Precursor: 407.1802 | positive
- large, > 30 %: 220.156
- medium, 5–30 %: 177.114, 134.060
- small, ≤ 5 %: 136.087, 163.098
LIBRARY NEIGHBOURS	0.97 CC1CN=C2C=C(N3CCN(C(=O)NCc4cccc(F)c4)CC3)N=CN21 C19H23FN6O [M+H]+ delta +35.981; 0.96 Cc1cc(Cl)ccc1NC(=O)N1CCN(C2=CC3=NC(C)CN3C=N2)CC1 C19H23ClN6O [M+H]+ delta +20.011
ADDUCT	[M+H]+
FORMULA	C19H21F3N6O
SMILES	CC1CN=C2C=C(N3CCN(C(=O)Nc4ccc(C(F)(F)F)cc4)CC3)N=CN21
NAME	4-{3-METHYL-2H,3H-IMIDAZO[1,2-C]PYRIMIDIN-7-YL}-N-[4-(TRIFLUOROMETHYL)PHENYL]PIPERAZINE-1-CARBOXAMIDE
INSTRUMENT	Orbitrap ID-X
COLLISION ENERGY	NCE 60%
